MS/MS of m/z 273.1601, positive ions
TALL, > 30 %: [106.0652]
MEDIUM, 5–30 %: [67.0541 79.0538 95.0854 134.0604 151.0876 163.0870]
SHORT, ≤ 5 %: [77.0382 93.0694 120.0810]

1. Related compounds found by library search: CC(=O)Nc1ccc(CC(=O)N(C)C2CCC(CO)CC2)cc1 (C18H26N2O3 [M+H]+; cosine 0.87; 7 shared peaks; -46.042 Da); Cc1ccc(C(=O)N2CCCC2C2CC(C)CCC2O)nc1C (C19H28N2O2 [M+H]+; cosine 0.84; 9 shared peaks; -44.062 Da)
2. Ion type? [M+H-H2O]+
3. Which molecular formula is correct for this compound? C16H22N2O3
4. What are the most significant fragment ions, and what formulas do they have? 134.0604 C8H8NO+; 106.0652 C7H8N+; 95.0854 C7H11+
5. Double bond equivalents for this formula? 7
6. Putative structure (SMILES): CCc1ccnc(C(=O)NCC2(C(=O)O)CCCCC2)c1
7. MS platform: Bruker timsTOF Pro 2
8. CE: 40 eV
9. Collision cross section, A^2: 164.6
